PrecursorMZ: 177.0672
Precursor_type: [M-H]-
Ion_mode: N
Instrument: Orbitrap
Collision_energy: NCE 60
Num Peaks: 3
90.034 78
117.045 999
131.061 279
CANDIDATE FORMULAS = C9H10N2O2 (+1.4 ppm)
FORMULA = C9H10N2O2
PRECURSOR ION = C9H9N2O2-
FRAGMENTS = 131.061 C8H7N2-, 117.045 C7H5N2-, 90.034 C6H4N-
SMILES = O=C(O)C1CCc2ncncc2C1
